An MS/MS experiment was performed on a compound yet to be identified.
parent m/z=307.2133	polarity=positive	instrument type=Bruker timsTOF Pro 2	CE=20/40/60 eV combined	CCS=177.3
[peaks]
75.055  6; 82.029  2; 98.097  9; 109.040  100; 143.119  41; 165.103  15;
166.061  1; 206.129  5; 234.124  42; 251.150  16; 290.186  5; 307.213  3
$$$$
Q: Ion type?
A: [M+H]+
Q: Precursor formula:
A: C16H27N4O2+
Q: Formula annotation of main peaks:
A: 234.124 C12H16N3O2+, 143.119 C7H15N2O+, 109.040 C5H5N2O+
Q: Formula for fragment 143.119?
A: C7H15N2O+
Q: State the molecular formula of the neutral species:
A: C16H26N4O2
Q: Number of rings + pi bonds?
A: 6
Q: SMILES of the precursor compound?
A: Cc1c(C(=O)N(CC(N)=O)C2CCCC2)cnn1C(C)(C)C
